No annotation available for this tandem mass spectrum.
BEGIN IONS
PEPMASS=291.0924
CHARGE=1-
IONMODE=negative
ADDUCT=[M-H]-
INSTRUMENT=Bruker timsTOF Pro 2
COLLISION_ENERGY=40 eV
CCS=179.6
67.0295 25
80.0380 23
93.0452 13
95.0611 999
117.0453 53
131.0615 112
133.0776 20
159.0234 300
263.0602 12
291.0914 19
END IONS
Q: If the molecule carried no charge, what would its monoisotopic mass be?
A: 292.0994
Q: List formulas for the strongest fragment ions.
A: 159.0234 C5H7N2O2S-, 131.0615 C8H7N2-, 95.0611 C5H7N2-
Q: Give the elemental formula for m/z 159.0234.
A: C5H7N2O2S-
Q: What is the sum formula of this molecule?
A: C13H16N4O2S
Q: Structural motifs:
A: aniline nitrogen; sulfonamide; pyridine; pyrazole
Q: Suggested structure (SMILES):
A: CCn1cc(S(=O)(=O)Nc2cccnc2C2CC2)cn1
Q: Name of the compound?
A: N-(2-cyclopropylpyridin-3-yl)-1-ethyl-1H-pyrazole-4-sulfonamide
